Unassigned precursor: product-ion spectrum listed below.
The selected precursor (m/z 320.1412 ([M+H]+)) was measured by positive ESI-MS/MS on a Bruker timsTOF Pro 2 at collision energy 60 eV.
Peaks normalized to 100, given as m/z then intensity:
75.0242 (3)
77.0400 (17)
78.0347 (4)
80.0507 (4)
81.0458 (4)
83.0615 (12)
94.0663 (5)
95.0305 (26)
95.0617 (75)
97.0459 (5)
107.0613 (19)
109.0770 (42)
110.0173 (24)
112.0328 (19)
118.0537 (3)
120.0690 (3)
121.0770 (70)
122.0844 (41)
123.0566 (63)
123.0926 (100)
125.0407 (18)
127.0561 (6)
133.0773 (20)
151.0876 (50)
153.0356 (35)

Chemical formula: C16H18FN3O3. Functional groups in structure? amide, methoxy, benzene ring, imidazole, aryl fluoride. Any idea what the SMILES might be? COc1cccc(C(=O)NC2(c3nc(C)c[nH]3)CCOC2)c1F.
